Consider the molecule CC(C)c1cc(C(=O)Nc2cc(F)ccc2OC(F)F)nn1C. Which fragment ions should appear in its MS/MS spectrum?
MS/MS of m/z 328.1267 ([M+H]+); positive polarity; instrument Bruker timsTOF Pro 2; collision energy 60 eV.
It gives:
major (30-100%) | 108.069	136.064	151.087 [C8H11N2O+]
moderate (5-30%) | 81.049	107.061
minor (0-5%) | 82.066	93.046
